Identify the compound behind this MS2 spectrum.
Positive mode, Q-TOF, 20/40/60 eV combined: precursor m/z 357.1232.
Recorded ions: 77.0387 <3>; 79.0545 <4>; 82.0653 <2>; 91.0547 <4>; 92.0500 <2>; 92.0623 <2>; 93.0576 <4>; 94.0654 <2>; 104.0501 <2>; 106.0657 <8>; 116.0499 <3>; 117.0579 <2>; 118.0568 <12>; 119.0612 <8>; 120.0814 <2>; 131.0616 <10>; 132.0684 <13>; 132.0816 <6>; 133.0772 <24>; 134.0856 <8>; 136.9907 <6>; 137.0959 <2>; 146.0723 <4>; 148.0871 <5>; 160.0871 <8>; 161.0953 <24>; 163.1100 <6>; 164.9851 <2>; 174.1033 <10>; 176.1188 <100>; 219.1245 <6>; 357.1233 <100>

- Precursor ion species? [M+H]+
- Top-ranked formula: C17H17ClN6O
- What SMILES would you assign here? N1(C(=O)c2ncc(C#N)cc2Cl)CCCC1c1ccc(N(C)C)nn1
